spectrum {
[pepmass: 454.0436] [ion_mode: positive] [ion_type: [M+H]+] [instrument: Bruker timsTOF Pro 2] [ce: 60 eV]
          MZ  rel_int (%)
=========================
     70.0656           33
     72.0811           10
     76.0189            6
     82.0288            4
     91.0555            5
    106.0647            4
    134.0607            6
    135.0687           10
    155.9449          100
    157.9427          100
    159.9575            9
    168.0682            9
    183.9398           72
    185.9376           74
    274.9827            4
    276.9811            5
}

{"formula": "C18H20BrN3O4S", "groups": "amide; sulfonamide; benzene ring; pyridine; pyrrolidine; aryl bromide", "smiles": "C1CCCN1S(=O)(=O)c1cc(NC(=O)c2cncc(Br)c2)ccc1OCC"}
